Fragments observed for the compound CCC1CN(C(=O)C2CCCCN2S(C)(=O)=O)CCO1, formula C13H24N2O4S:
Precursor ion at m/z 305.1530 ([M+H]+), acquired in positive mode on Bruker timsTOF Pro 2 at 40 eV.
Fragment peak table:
83.0735 44 C5H9N+
84.0813 598 C5H10N+
116.1075 37 C6H14NO+
144.1024 24 C7H14NO2+
162.0592 999 C6H12NO2S+
164.0562 56
Ion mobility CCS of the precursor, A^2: 166.3
